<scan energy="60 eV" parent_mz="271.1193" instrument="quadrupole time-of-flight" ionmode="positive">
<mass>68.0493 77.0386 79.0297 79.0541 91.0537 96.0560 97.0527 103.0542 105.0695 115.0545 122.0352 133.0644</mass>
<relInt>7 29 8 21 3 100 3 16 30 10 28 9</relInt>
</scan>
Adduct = [M+H]+
Neutral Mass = 270.1117
Fragments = 122.0352 C5H4N3O+; 105.0695 C8H9+; 96.0560 C4H6N3+; 79.0541 C6H7+; 77.0386 C6H5+
Diagnostic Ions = 91.0537 = benzyl/tropylium, 77.0386 = phenyl
Formula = C14H14N4O2
Rdbe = 10
Groups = alcohol; urea; benzene ring
Smiles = c1ccc(NC(=O)NC2c3ccccc3CC2O)nn1
Name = 3-[(1S,2R)-2-hydroxy-2,3-dihydro-1H-inden-1-yl]-1-(pyridazin-3-yl)urea
